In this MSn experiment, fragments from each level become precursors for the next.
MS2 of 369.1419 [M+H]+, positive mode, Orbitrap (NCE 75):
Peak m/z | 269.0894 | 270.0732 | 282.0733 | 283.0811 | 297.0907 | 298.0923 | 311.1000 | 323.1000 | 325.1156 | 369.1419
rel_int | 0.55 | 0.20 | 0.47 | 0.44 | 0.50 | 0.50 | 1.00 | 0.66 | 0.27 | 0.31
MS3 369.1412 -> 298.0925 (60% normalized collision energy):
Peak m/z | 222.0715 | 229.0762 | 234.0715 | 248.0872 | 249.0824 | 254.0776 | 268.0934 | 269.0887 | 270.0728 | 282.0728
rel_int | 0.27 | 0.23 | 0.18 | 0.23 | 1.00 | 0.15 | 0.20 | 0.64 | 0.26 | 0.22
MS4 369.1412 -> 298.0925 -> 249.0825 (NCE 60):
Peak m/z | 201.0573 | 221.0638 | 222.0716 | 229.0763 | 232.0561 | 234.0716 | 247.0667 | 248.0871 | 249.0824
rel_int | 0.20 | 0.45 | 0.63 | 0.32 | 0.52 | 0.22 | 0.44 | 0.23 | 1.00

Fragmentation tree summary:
C21H19F2N2O2+ -(C4H7O)-> C17H12F2N2O+ -(CH2FO)-> C16H10FN2+
Question: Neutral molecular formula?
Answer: C21H18F2N2O2
Question: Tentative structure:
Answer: Oc1c(F)cc(-c2cnccc2-c2ccc(N3CCOCC3)cc2)cc1F
